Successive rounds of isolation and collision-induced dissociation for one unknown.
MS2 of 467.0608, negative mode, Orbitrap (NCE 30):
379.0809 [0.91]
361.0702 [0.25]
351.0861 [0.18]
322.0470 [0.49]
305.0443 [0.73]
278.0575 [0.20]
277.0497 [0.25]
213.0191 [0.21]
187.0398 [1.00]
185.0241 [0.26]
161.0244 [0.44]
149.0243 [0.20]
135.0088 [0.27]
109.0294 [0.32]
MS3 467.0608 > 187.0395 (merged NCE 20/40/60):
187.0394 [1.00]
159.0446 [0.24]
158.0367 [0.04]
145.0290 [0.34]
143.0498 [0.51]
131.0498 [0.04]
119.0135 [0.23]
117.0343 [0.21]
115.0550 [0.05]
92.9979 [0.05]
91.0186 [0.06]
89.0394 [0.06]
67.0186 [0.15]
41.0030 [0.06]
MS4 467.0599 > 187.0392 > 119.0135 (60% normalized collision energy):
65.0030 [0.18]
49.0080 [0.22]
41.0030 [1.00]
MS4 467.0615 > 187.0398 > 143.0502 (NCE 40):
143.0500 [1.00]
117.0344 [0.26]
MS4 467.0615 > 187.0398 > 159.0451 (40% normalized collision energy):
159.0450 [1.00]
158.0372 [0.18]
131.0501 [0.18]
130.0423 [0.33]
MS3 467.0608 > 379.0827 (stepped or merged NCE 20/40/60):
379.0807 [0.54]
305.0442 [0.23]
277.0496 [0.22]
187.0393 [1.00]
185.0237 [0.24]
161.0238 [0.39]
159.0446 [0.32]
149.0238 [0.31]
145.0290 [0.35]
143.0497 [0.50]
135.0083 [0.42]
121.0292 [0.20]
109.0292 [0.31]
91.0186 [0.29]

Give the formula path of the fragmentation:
C23H15O11- -(C12H8O8)-> C11H7O3- -(CO2)-> C10H7O-
C23H15O11- -(C12H8O8)-> C11H7O3- -(CO)-> C10H7O2-
C23H15O11- -(C2O4)-> C21H15O7-
- Adduct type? [M-H]-
- Empirical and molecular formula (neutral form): C23H16O11
- Compound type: Organoheterocyclic compounds > Benzopyrans > 1-benzopyrans
- Structure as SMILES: O=C(O)c1cc(=O)c2c(OCC(O)COc3cccc4oc(C(=O)O)cc(=O)c34)cccc2o1
- Name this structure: cromolyn
